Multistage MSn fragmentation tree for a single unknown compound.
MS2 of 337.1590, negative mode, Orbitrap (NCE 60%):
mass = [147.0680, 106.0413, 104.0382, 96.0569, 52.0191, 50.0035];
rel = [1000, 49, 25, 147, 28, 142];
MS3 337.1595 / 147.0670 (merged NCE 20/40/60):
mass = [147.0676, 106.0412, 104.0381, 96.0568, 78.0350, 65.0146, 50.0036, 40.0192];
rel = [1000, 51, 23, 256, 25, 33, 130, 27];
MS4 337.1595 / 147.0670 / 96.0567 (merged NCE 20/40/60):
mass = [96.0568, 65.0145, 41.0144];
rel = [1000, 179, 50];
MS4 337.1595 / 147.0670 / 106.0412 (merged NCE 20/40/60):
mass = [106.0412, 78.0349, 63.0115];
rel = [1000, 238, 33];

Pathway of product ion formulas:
C15H19F2N6O-, minus C8H12F2N2O gives C7H7N4-, minus C3HN gives C4H6N3-
C15H19F2N6O-, minus C8H12F2N2O gives C7H7N4-, minus C2H3N gives C5H4N3-
Anyone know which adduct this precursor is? [M-H]-
Neutral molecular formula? C15H20F2N6O
SMILES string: Cc1cc2nccc(NC(=O)NC3CCN(CC(F)F)CC3)n2n1
